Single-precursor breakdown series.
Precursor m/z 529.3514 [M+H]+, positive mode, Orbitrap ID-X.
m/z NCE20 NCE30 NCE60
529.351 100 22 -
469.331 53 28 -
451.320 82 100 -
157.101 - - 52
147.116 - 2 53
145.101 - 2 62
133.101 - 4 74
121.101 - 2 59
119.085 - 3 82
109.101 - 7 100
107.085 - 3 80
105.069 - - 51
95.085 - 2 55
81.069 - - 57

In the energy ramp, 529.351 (C32H49O6+) starts as the base peak and 109.101 (C8H13+) ends as it.
FORMULA: C32H48O6
SMILES: O=C1CC2(C)C(=C1C(C)CC(OC(C)=O)C1OC1(C)C)CC(O)C1C3(C)CCC(=O)C(C)(C)C3CCC12C
NAME: Alisol C monoacetate
MAIN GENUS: Alisma
